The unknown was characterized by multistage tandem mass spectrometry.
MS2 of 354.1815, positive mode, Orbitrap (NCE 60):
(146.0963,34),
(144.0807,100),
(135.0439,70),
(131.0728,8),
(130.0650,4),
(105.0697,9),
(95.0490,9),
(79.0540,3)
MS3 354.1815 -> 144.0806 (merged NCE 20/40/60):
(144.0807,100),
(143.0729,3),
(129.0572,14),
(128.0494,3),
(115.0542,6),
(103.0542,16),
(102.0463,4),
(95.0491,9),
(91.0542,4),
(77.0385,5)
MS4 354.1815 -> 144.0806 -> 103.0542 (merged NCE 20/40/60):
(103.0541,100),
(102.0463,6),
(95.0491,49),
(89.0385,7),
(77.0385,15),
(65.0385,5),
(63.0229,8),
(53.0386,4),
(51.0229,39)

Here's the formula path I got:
C20H24N3O3+ -(C10H14N2O3)-> C10H10N+ -(C2H3N)-> C8H7+
Q: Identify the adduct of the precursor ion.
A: [M+H]+
Q: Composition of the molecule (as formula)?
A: C20H23N3O3
Q: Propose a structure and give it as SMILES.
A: COc1ccccc1C(=O)NCC(=O)NC1CN(C)Cc2ccccc21
